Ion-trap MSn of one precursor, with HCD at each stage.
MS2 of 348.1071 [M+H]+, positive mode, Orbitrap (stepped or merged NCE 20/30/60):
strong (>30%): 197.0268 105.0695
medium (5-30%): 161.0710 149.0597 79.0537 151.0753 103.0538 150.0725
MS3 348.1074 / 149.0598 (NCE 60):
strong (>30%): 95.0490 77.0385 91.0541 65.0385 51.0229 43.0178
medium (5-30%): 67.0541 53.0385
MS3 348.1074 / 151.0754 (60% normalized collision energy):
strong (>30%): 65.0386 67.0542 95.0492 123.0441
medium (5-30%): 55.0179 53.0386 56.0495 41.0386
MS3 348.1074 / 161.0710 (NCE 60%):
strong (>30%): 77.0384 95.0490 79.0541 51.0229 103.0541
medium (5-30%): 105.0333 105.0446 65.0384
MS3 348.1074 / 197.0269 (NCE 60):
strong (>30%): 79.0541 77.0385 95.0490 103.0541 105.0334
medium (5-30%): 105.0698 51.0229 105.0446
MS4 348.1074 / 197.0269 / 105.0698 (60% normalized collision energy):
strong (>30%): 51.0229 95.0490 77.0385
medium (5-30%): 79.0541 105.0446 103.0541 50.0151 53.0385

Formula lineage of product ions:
C15H20F2NO4S+, minus C6H11F2NO gives C9H9O3S+, minus CO3S gives C8H9+
Formula: C15H19F2NO4S
Smiles: O=S(=O)(c1ccc2c(c1)CCCO2)N1CCOCC1CC(F)F
